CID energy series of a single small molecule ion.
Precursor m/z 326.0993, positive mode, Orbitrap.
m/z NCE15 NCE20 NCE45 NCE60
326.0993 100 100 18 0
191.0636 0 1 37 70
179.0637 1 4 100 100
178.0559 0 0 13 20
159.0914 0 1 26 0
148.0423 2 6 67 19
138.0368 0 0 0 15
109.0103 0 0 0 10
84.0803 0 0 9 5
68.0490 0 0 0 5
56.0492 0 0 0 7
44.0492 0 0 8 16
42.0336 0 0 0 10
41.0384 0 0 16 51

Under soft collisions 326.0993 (C14H20N3O2S2+) leads; under hard collisions 179.0637 (C9H11N2S+) leads.
Adduct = [M+H]+
Fragments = 191.0636 C10H11N2S+, 179.0637 C9H11N2S+, 178.0559 C9H10N2S+, 148.0423 C5H10NO2S+, 44.0492 C2H6N+, 41.0384 C3H5+
Formula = C14H19N3O2S2
Smiles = Cc1nn(CCNS(=O)(=O)C2CC2)c(C)c1-c1cccs1
